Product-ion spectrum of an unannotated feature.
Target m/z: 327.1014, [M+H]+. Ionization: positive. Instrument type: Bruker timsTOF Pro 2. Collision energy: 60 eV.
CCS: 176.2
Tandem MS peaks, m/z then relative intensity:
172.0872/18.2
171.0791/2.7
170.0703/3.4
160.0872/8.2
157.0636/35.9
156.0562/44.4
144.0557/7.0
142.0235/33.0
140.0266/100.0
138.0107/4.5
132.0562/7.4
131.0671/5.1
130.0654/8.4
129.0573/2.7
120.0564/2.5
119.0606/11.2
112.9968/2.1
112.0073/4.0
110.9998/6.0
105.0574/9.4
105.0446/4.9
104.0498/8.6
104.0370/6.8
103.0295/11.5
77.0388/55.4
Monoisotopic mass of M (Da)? 326.0934
What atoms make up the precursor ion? C17H16ClN4O+
Top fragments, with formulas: 172.0872 C10H10N3+; 156.0562 C9H6N3+; 140.0266 C7H7ClN+; 103.0295 C6H3N2+; 77.0388 C6H5+
Any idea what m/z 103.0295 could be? C6H3N2+
Which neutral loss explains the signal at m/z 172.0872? C7H6ClNO
List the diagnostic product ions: 77.0388 = phenyl
Candidate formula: C17H15ClN4O
Index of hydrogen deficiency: 12
Functional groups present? lactam, aniline nitrogen, nitrile, benzene ring, pyridine, aryl chloride
Give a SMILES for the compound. CN(c1ccc(C#N)cn1)C1CCN(c2ccccc2Cl)C1=O
Compound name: 6-{[1-(2-chlorophenyl)-2-oxopyrrolidin-3-yl](methyl)amino}pyridine-3-carbonitrile
